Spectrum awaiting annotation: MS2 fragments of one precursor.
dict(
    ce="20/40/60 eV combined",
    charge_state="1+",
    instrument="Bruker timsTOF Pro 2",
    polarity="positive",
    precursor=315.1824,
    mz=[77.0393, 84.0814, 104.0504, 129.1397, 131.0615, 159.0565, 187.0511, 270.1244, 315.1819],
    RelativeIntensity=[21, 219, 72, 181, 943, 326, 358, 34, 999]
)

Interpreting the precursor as [M+H]+ gives M = 315.1824 - 1.0073, i.e. 314.1751 Da.
Formula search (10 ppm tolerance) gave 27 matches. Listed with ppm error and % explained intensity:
C10H22N10S +0.5 ppm, 67%
C17H22N4O2 +2.7 ppm, 82%
C12H23ClN8 +5.4 ppm, 41%
C10H19FN10O +7.6 ppm, 68%
C12H20F2N8 -8.8 ppm, 67%
C17H22N4O2 accounts for the largest share of fragment intensity and is selected (+2.7 ppm, RDBE 9).
How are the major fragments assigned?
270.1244 C15H16N3O2+, loss of dimethylamine or ethylamine (C2H7N)
187.0511 C10H7N2O2+, loss of C7H16N2
159.0565 C9H7N2O+, loss of C8H16N2O
131.0615 C8H7N2+, loss of C9H16N2O2
129.1397 C7H17N2+, loss of C10H6N2O2
104.0504 C7H6N+, loss of C10H17N3O2
84.0814 C5H10N+, loss of C12H13N3O2; tetrahydropyridinium (piperidine type)
Parts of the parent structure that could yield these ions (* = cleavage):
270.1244 *C1CCCN(C(=O)Cn2c(=O)cnc3ccccc32)C1
187.0511 *C(=O)Cn1c(=O)cnc2ccccc21
159.0565 *Cn1c(=O)cnc2ccccc21
129.1397 *N1CCCC(N(C)C)C1
Result: 1-{2-[3-(dimethylamino)piperidin-1-yl]-2-oxoethyl}-1,2-dihydroquinoxalin-2-one | C17H22N4O2 | CN(C)C1CCCN(C(=O)Cn2c(=O)cnc3ccccc32)C1
